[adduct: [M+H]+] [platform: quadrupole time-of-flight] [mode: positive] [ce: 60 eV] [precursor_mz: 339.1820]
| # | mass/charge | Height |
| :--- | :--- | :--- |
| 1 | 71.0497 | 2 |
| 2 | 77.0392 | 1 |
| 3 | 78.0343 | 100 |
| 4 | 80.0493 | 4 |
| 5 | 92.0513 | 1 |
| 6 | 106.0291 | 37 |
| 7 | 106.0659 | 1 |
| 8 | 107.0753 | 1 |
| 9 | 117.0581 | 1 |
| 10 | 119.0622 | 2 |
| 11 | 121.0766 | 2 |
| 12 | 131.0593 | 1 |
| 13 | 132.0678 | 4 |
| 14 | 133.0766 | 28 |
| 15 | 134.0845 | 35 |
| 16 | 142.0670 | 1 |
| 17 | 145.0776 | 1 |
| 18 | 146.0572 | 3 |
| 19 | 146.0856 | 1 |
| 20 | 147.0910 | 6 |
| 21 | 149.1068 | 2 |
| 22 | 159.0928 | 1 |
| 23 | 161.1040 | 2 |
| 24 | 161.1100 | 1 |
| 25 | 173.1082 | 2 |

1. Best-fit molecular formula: C19H22N4O2
2. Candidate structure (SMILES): CN1CCN(C(=O)CCCNC(=O)c2cccnc2)c2ccccc21
